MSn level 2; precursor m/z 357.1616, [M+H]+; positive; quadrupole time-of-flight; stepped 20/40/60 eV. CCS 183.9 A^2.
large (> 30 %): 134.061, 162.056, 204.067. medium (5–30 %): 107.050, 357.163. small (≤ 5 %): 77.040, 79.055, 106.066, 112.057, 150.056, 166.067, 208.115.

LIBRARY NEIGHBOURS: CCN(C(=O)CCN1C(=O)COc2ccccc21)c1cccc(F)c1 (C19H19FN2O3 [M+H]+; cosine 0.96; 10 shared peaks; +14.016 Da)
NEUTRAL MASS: 356.1536
FORMULA: C20H21FN2O3
RDBE: 11
SMILES: C(C)(C)N(C(=O)CCN1C(=O)COc2ccccc21)c1ccc(F)cc1
NAME: N-(4-fluorophenyl)-3-(3-oxo-3,4-dihydro-2H-1,4-benzoxazin-4-yl)-N-(propan-2-yl)propanamide
